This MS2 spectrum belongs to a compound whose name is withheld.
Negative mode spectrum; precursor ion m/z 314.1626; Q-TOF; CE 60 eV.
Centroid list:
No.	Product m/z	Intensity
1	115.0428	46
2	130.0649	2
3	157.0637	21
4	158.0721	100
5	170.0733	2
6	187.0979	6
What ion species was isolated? [M-H]-
What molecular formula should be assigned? C16H21N5O2
Groups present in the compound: amide, tertiary amine, benzene ring, morpholine
Give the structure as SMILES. CN1CCOC(C(=O)NCCc2nc(-c3ccccc3)n[nH]2)C1
